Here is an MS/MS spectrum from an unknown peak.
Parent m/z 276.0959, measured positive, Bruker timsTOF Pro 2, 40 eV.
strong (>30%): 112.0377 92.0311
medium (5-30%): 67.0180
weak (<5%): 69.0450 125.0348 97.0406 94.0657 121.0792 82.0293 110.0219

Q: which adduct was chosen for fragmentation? [M+H]+. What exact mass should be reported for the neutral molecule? 275.0882. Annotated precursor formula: C11H13F3N3O2+. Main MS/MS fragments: 112.0377 C3H5F3N+, 92.0311 C3H4F2N+, 69.0450 C3H5N2+, 67.0180 C4H3O+. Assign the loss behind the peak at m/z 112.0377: C8H8N2O2. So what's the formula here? C11H12F3N3O2. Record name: 3-(but-3-yn-1-yl)-1-(3-methyl-1,2-oxazol-4-yl)-3-(2,2,2-trifluoroethyl)urea. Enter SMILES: C#CCCN(CC(F)(F)F)C(=O)Nc1conc1C.
